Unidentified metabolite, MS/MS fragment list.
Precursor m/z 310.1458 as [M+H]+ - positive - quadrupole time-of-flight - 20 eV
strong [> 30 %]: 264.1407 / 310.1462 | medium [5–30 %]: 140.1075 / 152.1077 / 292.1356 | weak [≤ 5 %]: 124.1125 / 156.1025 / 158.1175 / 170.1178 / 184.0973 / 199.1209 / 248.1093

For [M+H]+ the neutral molecule weighs 310.1458 - 1.0073 = 309.1385.
How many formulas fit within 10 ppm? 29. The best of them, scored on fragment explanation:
C9H20FN7O2S +0.7 ppm, 95%
C16H20FNO4 +2.9 ppm, 99%
C12H25ClN3O2P +4.0 ppm, 95%
The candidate C16H20FNO4 wins on explained fragment intensity; error +2.9 ppm, RDBE 7.
Fragment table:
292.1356 C16H19FNO3+, loss of water (H2O)
264.1407 C15H19FNO2+, loss of formic acid (or H2O + CO) (CH2O2)
156.1025 C8H14NO2+, loss of C8H7FO2
140.1075 C8H14NO+, loss of C8H7FO3
Substructure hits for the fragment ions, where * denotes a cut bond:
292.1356 *C(=O)CC1CCCN(C(=O)COc2ccccc2F)CC1
264.1407 *CC1CCCN(C(=O)COc2ccccc2F)CC1
156.1025 *N1CCCC(CC(=O)O)CC1
The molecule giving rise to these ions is O=C(O)CC1CCCN(C(=O)COc2ccccc2F)CC1 (C16H20FNO4).
The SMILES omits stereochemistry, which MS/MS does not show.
